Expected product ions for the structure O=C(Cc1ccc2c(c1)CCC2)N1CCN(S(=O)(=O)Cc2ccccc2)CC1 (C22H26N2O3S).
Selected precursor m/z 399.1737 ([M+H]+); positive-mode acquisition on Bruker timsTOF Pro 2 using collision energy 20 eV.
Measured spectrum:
(87.092,20),(91.055,25),(131.086,23),(133.044,2),(177.140,16),(221.133,9),(241.102,66),(243.151,5),
(335.213,67),(371.180,5),(399.174,100)
CCS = 197.6
